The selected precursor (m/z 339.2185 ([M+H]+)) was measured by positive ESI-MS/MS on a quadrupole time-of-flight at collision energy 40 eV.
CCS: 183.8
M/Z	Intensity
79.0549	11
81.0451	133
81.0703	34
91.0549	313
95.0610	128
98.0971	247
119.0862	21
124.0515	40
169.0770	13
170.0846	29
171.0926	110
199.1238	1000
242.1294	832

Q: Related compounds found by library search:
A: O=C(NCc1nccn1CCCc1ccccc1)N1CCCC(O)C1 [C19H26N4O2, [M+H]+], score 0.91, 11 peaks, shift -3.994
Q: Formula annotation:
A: C20H26N4O
Q: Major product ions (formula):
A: 242.1294 C14H16N3O+; 199.1238 C13H15N2+; 98.0971 C6H12N+; 91.0549 C7H7+; 81.0451 C4H5N2+
Q: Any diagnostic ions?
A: 91.0549 = benzyl/tropylium
Q: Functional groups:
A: urea, benzene ring, piperidine, pyrrolidine, imidazole
Q: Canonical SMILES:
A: O=C(NCc1nccn1CCCc1ccccc1)N1CC2CCC1C2
